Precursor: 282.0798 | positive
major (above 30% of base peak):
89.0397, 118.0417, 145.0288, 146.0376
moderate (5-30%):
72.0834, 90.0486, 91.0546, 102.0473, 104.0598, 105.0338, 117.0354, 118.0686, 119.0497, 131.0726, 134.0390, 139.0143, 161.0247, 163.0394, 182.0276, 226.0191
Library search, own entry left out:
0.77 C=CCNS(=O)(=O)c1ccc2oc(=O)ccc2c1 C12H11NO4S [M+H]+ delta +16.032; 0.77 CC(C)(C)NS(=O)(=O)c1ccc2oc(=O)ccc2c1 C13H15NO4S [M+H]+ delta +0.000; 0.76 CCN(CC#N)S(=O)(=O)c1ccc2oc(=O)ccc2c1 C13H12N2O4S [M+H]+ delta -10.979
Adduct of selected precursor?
[M+H]+
Based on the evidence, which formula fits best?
C13H15NO4S
Proposed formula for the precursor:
C13H16NO4S+
Label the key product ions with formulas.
226.0191 C9H8NO4S+, 182.0276 C8H8NO2S+, 146.0376 C9H6O2+, 145.0288 C9H5O2+, 119.0497 C8H7O+, 118.0417 C8H6O+, 102.0473 C8H6+
Hydrogen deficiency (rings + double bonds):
7
Give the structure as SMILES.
CC(C)CNS(=O)(=O)c1ccc2oc(=O)ccc2c1
MS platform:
Bruker timsTOF Pro 2
CE:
40 eV
CCS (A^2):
169.0
